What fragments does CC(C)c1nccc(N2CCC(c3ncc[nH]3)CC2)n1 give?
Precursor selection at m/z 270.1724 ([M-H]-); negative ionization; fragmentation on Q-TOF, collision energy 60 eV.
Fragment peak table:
136.0878 100 C7H10N3-
134.0723 6 C7H8N3-
121.0764 35 C7H9N2-
120.0561 10 C6H6N3-
119.0608 6 C7H7N2-
107.0491 2 C5H5N3-
106.0543 54 C6H6N2-
105.0457 3 C6H5N2-
94.0415 5 C4H4N3-
92.0260 4 C4H2N3-
91.0302 6 C5H3N2-
67.0307 4 C3H3N2-
Collision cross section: 171.8
